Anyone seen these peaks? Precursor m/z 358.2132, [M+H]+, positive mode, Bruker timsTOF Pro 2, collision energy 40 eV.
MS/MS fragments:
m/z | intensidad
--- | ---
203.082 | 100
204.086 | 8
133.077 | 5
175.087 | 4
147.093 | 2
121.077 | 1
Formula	C20H27N3O3
Precursor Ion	C20H28N3O3+
Fragments	203.082 C11H11N2O2+; 175.087 C10H11N2O+; 133.077 C8H9N2+
Smiles	CN1CCC(=O)Nc2cc(C(=O)N3CCCC(OCC4CC4)C3)ccc21
Name	8-[3-(cyclopropylmethoxy)piperidine-1-carbonyl]-5-methyl-2,3,4,5-tetrahydro-1H-1,5-benzodiazepin-2-one
